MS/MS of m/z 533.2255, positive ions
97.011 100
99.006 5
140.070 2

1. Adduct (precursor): [2M+H]+
2. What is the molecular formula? C13H18N2O2S
3. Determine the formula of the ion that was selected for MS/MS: C26H37N4O4S2+
4. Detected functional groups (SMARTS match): amide; lactam; thiophene
5. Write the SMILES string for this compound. CN1CCC(C(=O)N(C)Cc2ccsc2)CC1=O
6. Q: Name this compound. N,1-dimethyl-2-oxo-N-[(thiophen-3-yl)methyl]piperidine-4-carboxamide
7. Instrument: Bruker timsTOF Pro 2
8. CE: 60 eV
9. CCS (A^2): 221.5
